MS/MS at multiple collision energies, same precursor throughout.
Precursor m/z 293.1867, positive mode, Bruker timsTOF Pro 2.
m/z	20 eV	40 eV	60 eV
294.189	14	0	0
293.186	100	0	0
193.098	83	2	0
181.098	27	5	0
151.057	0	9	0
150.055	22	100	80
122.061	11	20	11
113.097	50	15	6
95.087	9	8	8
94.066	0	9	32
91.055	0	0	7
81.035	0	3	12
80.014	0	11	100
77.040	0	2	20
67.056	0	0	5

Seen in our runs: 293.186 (C16H25N2O3+) tops the low-energy scan, 80.014 (C4H2NO+) tops the high-energy scan.
Adduct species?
[M+H]+
Annotated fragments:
193.098 C10H13N2O2+; 181.098 C9H13N2O2+; 150.055 C8H8NO2+; 122.061 C7H8NO+; 113.097 C7H13O+; 94.066 C6H8N+; 81.035 C5H5O+; 80.014 C4H2NO+
Predicted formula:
C16H24N2O3
SMILES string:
CN(CCC1CCOCC1)C(=O)c1onc2c1CCCC2
